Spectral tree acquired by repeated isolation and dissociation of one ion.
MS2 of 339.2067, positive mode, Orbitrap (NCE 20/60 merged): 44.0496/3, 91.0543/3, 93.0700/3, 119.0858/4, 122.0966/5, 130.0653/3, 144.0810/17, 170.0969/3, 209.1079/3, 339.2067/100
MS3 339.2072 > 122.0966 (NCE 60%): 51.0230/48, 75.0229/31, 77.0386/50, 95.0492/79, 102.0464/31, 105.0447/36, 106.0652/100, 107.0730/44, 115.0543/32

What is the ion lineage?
C21H27N2O2+ -(C13H15NO2)-> C8H12N+
1. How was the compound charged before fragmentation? [M+H]+
2. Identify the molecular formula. C21H26N2O2
3. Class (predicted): Ibogan-type alkaloids
4. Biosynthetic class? Alkaloids > Tryptophan alkaloids
5. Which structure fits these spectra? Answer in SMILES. CCC1CC2CN3CCc4c([nH]c5ccccc45)C(C(=O)OC)(C2)C13
6. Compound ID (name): Coronaridine
7. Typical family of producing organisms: Apocynaceae
